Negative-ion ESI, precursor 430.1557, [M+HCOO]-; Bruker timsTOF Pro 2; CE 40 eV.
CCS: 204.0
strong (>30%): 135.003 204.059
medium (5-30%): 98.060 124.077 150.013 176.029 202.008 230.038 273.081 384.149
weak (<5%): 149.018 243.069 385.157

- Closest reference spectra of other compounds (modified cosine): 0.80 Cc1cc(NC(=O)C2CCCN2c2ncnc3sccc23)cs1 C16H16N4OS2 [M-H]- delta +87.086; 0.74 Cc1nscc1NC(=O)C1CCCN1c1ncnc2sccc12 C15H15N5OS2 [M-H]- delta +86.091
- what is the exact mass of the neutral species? 385.1572
- Possible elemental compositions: C19H23N5O2S (+0.7 ppm), C11H21F6N5O3 (+6.8 ppm), C14H20F5N5O2 (+9.8 ppm); 88 CHNOPSFCl formulas within 10 ppm
- State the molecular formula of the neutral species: C19H23N5O2S
- Major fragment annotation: 204.059 C10H10N3S-, 176.029 C8H6N3S-, 135.003 C6H3N2S-
- Substructure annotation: amide, pyrrolidine, thiophene, pyrimidine
- What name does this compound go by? N-[1-(1-{thieno[2,3-d]pyrimidin-4-yl}pyrrolidine-2-carbonyl)azetidin-3-yl]cyclobutanecarboxamide
- Translate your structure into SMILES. O=C(NC1CN(C(=O)C2CCCN2c2ncnc3sccc23)C1)C1CCC1
